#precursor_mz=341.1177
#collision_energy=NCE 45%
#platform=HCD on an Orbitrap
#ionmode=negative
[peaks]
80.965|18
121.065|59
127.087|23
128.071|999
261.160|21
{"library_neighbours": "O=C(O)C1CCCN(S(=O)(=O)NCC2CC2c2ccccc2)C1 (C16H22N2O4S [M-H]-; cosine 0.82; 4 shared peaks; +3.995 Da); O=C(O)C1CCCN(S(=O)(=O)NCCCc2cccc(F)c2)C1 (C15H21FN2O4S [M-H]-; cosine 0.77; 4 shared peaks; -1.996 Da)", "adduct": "[M-H]-", "formula": "C15H22N2O5S", "groups": "carboxylic acid; methoxy; sulfonamide; benzene ring; piperidine", "smiles": "COc1cccc(CCNS(=O)(=O)N2CCC(C(=O)O)CC2)c1"}
